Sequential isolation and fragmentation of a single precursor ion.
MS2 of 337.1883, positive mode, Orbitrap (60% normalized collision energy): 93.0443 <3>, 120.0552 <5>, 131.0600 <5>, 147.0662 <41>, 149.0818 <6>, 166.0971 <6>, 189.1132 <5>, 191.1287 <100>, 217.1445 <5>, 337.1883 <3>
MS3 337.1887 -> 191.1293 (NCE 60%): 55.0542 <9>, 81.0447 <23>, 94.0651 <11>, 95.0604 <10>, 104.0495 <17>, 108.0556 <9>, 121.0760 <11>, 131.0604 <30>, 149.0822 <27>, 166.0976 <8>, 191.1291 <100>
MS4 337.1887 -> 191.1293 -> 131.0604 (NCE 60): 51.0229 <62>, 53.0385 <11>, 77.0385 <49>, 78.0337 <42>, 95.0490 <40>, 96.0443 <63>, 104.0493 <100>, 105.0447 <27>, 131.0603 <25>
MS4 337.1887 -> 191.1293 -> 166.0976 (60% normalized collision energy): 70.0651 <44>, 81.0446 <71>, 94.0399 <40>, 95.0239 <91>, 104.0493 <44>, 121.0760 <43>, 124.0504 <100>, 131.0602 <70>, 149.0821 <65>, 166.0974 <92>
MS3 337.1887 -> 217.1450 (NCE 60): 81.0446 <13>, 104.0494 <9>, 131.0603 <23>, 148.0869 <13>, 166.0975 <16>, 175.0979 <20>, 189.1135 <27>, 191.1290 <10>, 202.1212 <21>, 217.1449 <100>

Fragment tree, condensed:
C17H21N8+ -(C7H6N4)-> C10H15N4+ -(C2H8N2)-> C8H7N2+
C17H21N8+ -(C5H4N4)-> C12H17N4+
What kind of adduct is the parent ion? [M+H]+
Molecular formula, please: C17H20N8
Structure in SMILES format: N#Cc1nccnc1N1CCN(c2nccc(N3CCCC3)n2)CC1
Which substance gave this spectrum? 3-{4-[4-(pyrrolidin-1-yl)pyrimidin-2-yl]piperazin-1-yl}pyrazine-2-carbonitrile
